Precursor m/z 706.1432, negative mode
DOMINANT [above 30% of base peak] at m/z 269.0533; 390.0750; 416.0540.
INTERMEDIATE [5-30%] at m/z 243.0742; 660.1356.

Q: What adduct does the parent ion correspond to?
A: [M+HCOO]-
Q: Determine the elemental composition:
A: C32H23ClF3N7O4
Q: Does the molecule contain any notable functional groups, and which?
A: amide; urea; benzene ring; pyridine; trifluoromethyl; aryl chloride
Q: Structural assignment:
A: O=C(Nc1cccc(-c2nc(-c3ccc(NC(=O)c4cccnc4)cc3Cl)no2)c1)Nc1ccc(NC(=O)C2CC2)c(C(F)(F)F)c1
Q: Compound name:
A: EGFR-IN-8
Q: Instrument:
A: Orbitrap ID-X
Q: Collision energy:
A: 15% (normalized)
